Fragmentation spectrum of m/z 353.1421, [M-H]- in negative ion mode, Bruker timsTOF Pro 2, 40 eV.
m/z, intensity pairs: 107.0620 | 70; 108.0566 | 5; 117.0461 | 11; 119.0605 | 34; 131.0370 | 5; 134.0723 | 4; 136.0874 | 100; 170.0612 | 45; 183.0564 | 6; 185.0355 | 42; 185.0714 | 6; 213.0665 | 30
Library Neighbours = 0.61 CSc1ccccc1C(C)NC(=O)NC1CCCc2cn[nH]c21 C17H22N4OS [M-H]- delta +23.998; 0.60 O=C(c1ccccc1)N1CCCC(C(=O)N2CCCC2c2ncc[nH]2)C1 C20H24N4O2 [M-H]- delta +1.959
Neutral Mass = 354.1492
Candidate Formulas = C19H19FN4O2 (+0.5 ppm), C15H24F2O7 (+1.0 ppm), C12H16F2N10O (+4.8 ppm), C14H17F3N8 (-9.7 ppm); 66 CHNOPSFCl formulas within 10 ppm
Formula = C19H19FN4O2
Fragments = 170.0612 C11H8NO-, 136.0874 C7H10N3-, 107.0620 C6H7N2-
Smiles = O=C(CCc1ncc(-c2ccccc2F)o1)N1CCCC1c1ncc[nH]1
